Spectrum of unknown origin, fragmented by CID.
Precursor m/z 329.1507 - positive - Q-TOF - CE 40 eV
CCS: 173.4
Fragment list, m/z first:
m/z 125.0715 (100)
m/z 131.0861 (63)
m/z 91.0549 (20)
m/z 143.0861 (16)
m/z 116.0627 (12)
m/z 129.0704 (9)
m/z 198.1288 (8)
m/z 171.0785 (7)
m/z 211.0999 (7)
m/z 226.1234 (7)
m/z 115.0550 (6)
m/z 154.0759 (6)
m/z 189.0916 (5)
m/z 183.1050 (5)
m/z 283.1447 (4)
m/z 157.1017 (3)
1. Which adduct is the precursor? [M+H]+
2. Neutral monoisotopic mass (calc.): 328.1423
3. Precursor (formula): C18H21N2O4+
4. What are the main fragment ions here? 143.0861 C11H11+, 131.0861 C10H11+, 125.0715 C6H9N2O+, 116.0627 C9H8+, 91.0549 C7H7+
5. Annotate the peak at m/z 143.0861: C11H11+
6. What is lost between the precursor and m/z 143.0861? C7H10N2O4
7. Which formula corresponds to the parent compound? C18H20N2O4
8. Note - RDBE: 10
9. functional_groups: ester, benzene ring, pyrimidine
10. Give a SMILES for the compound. Cc1cccc(C2(C(=O)OCc3cc(=O)n(C)c(=O)n3C)CC2)c1
11. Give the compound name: (1,3-dimethyl-2,6-dioxo-1,2,3,6-tetrahydropyrimidin-4-yl)methyl 1-(3-methylphenyl)cyclopropane-1-carboxylate
